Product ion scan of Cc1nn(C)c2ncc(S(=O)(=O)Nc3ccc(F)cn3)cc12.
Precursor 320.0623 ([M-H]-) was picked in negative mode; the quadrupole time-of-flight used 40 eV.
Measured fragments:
mass=320.0616;height=26[C13H11FN5O2S-] mass=256.1007;height=4 mass=254.0848;height=7 mass=241.0764;height=11 mass=240.0689;height=14 mass=236.0942;height=29 mass=221.0703;height=22 mass=220.0632;height=5 mass=209.0833;height=4 mass=200.0503;height=2 mass=194.0591;height=3 mass=192.0564;height=3 mass=185.0828;height=6 mass=147.0436;height=4 mass=111.0360;height=100[C5H4FN2-] mass=110.0282;height=8 mass=84.0250;height=2
CCS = 171.5
